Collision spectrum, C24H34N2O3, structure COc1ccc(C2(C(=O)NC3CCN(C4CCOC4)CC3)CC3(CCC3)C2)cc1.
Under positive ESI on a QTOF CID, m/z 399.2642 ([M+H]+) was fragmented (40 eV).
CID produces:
above 30% of base peak: 121.0650 154.1228 159.0809 173.0965 201.1279 | 5-30%: 93.0701 133.0650 144.0574 145.0644 147.0807 312.1961 399.2647
Ion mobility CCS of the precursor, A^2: 203.2
